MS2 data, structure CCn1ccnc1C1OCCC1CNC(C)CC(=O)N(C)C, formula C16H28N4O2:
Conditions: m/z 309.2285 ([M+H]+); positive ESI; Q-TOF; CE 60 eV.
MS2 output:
high, >30%: 121.076 [C7H9N2+], 167.118 [C9H15N2O+], 137.108 [C8H13N2+], 149.107 [C9H13N2+], 179.119 [C10H15N2O+], 109.076 [C6H9N2+], 72.044 [C3H6NO+], 97.076 [C5H9N2+]
